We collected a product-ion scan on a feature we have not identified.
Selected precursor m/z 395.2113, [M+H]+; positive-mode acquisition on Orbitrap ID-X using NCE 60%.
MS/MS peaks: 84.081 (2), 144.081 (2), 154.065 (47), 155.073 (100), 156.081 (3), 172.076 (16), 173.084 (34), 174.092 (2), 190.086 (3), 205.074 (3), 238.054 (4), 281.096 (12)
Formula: C19H30N4O3S. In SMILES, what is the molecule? CNC1CCCN(C(=O)c2cc(S(=O)(=O)N(C)C)ccc2N2CCCC2)C1.
